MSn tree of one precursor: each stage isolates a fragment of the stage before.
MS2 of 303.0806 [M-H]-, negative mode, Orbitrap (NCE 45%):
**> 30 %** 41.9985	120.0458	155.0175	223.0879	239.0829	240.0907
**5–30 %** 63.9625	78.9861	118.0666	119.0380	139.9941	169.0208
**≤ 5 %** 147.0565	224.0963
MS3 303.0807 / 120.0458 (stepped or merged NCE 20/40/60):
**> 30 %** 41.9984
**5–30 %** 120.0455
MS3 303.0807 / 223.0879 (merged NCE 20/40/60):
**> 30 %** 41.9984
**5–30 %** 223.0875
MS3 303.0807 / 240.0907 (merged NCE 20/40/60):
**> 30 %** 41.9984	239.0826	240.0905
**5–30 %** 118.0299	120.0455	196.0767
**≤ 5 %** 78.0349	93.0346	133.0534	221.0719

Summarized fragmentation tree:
C15H15N2O3S-, minus C8H9NO2S gives C7H6NO-
C15H15N2O3S-, minus CH4O2S gives C14H11N2O-
Based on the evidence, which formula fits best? C15H16N2O3S. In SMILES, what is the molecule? CS(=O)(=O)c1ccc(NCc2ccc(C(N)=O)cc2)cc1.
